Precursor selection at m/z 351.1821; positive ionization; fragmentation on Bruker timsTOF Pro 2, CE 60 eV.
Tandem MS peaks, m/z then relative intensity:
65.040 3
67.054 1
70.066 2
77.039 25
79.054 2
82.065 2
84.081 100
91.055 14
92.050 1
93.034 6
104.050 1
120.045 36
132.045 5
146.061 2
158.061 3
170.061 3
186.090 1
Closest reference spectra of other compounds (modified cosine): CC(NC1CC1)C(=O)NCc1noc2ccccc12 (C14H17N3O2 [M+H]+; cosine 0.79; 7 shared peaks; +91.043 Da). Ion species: [M+H]+. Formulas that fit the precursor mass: C17H31FO2S2 (-0.4 ppm), C20H22N4O2 (+1.6 ppm), C12H26N6O4S (+3.4 ppm); 48 CHNOPSFCl formulas within 10 ppm. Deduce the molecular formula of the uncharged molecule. C20H22N4O2. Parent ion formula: C20H23N4O2+. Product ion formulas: 120.045 C7H6NO+; 93.034 C6H5O+; 91.055 C7H7+; 84.081 C5H10N+; 77.039 C6H5+. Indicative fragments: 84.081 = tetrahydropyridinium (piperidine type); 77.039 = phenyl. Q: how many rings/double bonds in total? 12. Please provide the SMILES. C(CC(=O)N1CCCCC1c1nc2ccccc2o1)C1(CCC#C)N=N1.
